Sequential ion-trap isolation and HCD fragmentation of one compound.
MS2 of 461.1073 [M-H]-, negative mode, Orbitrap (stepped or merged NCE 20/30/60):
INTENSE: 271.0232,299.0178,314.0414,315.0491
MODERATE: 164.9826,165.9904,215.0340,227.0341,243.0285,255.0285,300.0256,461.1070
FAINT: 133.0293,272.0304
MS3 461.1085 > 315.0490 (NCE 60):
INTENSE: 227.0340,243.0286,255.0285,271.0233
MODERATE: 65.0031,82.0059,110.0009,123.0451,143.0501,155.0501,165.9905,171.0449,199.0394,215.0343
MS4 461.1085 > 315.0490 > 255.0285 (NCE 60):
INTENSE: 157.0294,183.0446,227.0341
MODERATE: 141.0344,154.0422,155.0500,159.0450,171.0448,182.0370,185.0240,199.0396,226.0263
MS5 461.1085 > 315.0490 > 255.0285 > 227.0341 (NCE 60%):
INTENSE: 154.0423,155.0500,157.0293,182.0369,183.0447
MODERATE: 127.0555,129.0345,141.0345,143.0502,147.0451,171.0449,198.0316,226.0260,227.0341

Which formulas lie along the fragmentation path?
C22H21O11- -(C6H10O4)-> C16H11O7- -(C2H4O2)-> C14H7O5- -(CO)-> C13H7O4-
FORMULA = C22H22O11
CLASS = Flavonoids / Flavonoid glycosides
SMILES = COc1cc(O)c2c(=O)c(OC3OC(C)C(O)C(O)C3O)c(-c3ccc(O)cc3)oc2c1O
